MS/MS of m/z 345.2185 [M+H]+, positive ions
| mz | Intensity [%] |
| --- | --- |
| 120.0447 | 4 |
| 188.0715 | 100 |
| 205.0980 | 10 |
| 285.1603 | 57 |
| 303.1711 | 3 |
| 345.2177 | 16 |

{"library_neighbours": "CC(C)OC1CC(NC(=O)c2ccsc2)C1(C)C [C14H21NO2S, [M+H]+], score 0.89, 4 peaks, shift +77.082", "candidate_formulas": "C11H30FN6O3P (+3.3 ppm), C20H28N2O3 (+3.6 ppm), C20H28F4 (-4.3 ppm), C15H29ClN6O (+6.1 ppm); 26 CHNOPSFCl formulas within 10 ppm", "formula": "C20H28N2O3", "precursor_ion": "C20H29N2O3+", "groups": "amide, benzene ring", "smiles": "CC(C)OC1CCC(NC(=O)c2ccc(NC(=O)C3CC3)cc2)CC1", "instrument": "Bruker timsTOF Pro 2", "collision_energy": "20 eV"}
